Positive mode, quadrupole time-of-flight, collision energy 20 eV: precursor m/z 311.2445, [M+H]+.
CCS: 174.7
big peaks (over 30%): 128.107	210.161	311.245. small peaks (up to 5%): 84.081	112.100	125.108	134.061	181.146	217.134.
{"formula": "C16H30N4O2", "smiles": "CC1COCCN1CCN1CCN(CC(=O)NC2CC2)CC1"}
